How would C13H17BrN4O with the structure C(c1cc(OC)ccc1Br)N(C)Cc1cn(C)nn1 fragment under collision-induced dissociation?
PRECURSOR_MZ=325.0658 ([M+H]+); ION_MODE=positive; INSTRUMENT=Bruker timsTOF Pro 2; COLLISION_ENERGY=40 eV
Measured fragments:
68.050 <8>
90.046 <4> [C7H6+]
91.055 <8> [C7H7+]
92.063 <2> [C7H8+]
97.078 <5>
105.034 <3> [C7H5O+]
120.059 <9>
168.965 <17> [C7H6Br+]
198.976 <100> [C8H8BrO+]
CCS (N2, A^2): 164.1
